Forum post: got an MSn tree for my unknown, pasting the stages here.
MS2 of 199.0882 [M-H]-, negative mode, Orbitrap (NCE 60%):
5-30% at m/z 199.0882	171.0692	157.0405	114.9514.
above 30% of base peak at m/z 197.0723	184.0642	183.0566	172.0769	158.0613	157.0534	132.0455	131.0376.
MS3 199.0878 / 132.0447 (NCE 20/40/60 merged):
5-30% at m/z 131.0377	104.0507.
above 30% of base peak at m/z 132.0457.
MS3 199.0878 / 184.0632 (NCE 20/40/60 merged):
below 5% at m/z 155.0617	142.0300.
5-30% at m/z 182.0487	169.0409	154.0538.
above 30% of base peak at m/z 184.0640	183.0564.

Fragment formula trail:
C12H11N2O-, minus C4H5N gives C8H6NO-
C12H11N2O-, minus CH3 gives C11H8N2O-
What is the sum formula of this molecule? C12H12N2O. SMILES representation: CC1=NCCc2c1[nH]c1cc(O)ccc21. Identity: harmalol. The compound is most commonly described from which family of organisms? Nitrariaceae.
